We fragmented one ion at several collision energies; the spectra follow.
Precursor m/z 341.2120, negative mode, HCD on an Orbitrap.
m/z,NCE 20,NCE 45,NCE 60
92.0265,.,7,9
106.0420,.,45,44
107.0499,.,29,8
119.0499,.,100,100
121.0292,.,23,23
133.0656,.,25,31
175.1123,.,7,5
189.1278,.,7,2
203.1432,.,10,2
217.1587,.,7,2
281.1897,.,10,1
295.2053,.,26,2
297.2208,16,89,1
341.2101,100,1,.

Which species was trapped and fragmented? [M-H]-
Write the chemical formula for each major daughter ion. 297.2208 C21H29O-; 295.2053 C21H27O-; 281.1897 C20H25O-; 133.0656 C9H9O-; 121.0292 C7H5O2-; 119.0499 C8H7O-; 107.0499 C7H7O-; 106.0420 C7H6O-
Formula: C22H30O3
What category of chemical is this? Benzene and substituted derivatives / Benzoic acids and derivatives
What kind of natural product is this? Polyketides; Aromatic polyketides; Catechols with side chains
Structure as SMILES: C=CCC=CCC=CCCCCCCCc1cccc(O)c1C(=O)O
Exam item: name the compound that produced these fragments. 2-Hydroxy-6-pentadeca-8,11,14-trienylbenzoic acid
Which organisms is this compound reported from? Anacardium occidentale
